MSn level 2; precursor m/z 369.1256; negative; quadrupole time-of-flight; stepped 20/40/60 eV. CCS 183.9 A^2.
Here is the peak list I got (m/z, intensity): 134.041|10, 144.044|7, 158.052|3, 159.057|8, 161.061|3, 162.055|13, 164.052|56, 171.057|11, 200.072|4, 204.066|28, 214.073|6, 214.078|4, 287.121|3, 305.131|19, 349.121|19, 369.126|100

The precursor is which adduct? [M-H]-
What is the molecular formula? C20H19FN2O4
Annotated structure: C(=O)(CCN1C(=O)CCc2cc(F)ccc21)NCc1cccc(C(=O)O)c1
